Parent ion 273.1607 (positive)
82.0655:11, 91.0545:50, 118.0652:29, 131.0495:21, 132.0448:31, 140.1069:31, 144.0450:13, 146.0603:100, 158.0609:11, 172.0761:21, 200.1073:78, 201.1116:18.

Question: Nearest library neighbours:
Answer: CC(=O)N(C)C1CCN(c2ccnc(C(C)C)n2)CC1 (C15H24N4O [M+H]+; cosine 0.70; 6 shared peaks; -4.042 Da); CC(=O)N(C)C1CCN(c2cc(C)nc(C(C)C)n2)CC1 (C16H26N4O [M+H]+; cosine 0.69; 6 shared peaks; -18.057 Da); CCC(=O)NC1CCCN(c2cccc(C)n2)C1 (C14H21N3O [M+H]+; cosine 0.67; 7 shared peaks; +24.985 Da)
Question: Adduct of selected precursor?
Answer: [M+H-CH3OH]+
Question: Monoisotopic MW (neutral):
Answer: 304.1787
Question: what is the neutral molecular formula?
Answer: C17H24N2O3
Question: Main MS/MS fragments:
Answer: 200.1073 C13H14NO+; 172.0761 C11H10NO+; 146.0603 C9H8NO+; 140.1069 C8H14NO+; 132.0448 C8H6NO+; 131.0495 C9H7O+; 118.0652 C8H8N+; 91.0545 C7H7+
Question: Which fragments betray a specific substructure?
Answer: 91.0545 = benzyl/tropylium
Question: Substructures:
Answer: amide; methoxy; benzene ring; piperidine
Question: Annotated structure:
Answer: CCC(=O)NC1CCN(C(=O)C(OC)c2ccccc2)CC1
Question: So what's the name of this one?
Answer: N-{1-[(2R)-2-methoxy-2-phenylacetyl]piperidin-4-yl}propanamide
Question: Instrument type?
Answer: Bruker timsTOF Pro 2
Question: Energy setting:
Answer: 40 eV
Question: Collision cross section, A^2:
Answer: 163.7
